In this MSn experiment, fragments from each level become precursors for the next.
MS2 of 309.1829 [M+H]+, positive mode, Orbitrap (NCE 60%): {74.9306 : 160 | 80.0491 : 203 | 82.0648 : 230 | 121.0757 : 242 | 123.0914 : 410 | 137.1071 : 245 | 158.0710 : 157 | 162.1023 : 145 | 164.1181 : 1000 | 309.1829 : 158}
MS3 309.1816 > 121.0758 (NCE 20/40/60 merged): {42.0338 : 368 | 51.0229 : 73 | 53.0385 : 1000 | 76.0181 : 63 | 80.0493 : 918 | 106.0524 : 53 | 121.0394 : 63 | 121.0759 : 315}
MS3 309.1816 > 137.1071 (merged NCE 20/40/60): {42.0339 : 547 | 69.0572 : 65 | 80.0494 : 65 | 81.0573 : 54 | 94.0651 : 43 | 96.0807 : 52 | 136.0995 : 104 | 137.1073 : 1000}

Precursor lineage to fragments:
C17H21N6+ -(C10H12N4)-> C7H9N2+
1. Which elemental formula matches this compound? C17H20N6
2. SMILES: C1CN(c2nc(C)nc(C)c2C)CCN1c1cnccc1C#N
